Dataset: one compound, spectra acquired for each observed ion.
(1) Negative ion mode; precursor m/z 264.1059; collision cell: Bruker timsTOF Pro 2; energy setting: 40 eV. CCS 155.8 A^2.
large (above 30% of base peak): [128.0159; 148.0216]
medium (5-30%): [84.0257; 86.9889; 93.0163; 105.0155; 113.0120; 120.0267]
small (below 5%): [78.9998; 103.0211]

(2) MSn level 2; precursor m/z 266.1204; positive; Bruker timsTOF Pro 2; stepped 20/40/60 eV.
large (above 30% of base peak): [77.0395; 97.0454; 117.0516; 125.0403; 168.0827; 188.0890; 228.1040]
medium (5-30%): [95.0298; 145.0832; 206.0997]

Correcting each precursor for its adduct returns 265.1132 from 264.1059 as [M-H]-, 265.1131 from 266.1204 as [M+H]+.
- Suggest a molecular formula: C11H17F2NO4
- Assign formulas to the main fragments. from the [M-H]- precursor, 148.0216 C5H4F2NO2-; 128.0159 C5H3FNO2-; 120.0267 C4H4F2NO-; 105.0155 C4H3F2O-; 86.9889 C3FO2-
- Can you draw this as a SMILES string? COC(=O)C(C)NC(=O)C(F)(F)C1(O)CCCC1
